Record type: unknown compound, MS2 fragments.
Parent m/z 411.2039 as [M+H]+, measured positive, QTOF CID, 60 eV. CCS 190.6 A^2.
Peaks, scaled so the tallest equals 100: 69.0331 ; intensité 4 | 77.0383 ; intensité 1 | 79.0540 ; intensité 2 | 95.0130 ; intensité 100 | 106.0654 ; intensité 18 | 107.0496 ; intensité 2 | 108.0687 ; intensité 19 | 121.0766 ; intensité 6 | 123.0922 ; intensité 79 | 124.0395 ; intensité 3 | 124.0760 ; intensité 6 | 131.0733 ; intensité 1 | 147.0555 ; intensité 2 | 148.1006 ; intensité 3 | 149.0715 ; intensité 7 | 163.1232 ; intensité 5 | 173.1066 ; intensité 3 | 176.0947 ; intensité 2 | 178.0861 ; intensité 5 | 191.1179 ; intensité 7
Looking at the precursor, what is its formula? C22H27N4O4+
The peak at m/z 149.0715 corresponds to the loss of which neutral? C14H18N2O3
Candidate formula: C22H26N4O4
Translate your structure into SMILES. Cc1ccc(NC(=O)C2CC2)cc1NC(=O)NC1CCN(C(=O)c2ccoc2)CC1
